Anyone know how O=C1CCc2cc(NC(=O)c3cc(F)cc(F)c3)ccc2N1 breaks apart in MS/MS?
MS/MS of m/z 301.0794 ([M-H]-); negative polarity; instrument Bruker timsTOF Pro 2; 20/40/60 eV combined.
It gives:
301.0801/999(C16H11F2N2O2-) 187.0518/439(C10H7N2O2-) 185.0356/41 159.0561/30(C9H7N2O-) 113.0213/271(C6H3F2-) 93.0150/357(C6H2F-) 73.0087/103(C6H-)
Ion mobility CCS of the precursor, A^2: 169.9
